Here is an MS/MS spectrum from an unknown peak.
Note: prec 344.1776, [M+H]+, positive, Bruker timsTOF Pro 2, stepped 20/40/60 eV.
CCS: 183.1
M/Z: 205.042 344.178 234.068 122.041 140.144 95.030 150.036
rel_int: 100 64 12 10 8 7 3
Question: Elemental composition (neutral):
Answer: C19H22FN3O2
Question: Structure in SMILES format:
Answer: CC1(C)CN(C(=O)c2nn(-c3cccc(F)c3)cc2O)C2CCCC21
